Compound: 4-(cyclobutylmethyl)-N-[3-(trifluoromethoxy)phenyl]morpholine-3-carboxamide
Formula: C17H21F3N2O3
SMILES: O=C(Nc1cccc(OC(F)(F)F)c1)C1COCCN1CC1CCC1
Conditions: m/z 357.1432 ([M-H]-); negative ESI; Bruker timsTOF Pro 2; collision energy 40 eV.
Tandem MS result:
mz,intensity,formula
84.9916,471,CF3O-
176.0331,453,C7H5F3NO-
204.0274,36,C8H5F3NO2-
230.0438,108,C10H7F3NO2-
271.1445,24,C16H19N2O2-
299.1012,23,C14H14F3N2O2-
327.1331,106,C16H18F3N2O2-
329.1130,386,C15H16F3N2O3-
357.1445,999,C17H20F3N2O3-
CCS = 182.3
